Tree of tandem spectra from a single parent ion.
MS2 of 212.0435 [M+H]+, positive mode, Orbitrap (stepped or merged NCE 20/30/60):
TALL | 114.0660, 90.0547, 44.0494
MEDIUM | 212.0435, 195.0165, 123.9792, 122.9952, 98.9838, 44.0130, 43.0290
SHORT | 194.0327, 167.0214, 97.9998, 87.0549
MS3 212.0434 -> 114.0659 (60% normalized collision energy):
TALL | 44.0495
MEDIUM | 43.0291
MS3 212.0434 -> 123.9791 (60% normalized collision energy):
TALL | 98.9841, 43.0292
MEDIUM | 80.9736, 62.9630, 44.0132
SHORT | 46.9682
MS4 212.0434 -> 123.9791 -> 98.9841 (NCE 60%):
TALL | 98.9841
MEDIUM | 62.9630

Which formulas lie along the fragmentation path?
C4H11N3O5P+ -(H3O4P)-> C4H8N3O+
- So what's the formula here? C4H10N3O5P
- Which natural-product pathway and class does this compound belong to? Amino acids and Peptides > Small peptides
- Compound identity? Phosphocreatine
- Structural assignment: CN(CC(=O)O)C(N)=NP(=O)(O)O
- Family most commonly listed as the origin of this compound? Hominidae
